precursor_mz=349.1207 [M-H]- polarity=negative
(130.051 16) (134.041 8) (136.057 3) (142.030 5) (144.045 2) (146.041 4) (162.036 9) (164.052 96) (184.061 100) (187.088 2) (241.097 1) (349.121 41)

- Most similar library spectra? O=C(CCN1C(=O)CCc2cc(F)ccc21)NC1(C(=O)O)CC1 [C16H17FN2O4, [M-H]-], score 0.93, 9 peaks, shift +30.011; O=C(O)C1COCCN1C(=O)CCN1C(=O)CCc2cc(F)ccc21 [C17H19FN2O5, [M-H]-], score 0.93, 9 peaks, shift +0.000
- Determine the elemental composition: C17H19FN2O5
- functional_groups: carboxylic acid; amide; lactam; benzene ring; morpholine; aryl fluoride
- Substance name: 4-[3-(6-fluoro-2-oxo-1,2,3,4-tetrahydroquinolin-1-yl)propanoyl]morpholine-2-carboxylic acid
- Structural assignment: O=C(O)C1CN(C(=O)CCN2C(=O)CCc3cc(F)ccc32)CCO1
- Which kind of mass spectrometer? Bruker timsTOF Pro 2
- CE: stepped 20/40/60 eV
- Collision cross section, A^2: 172.9
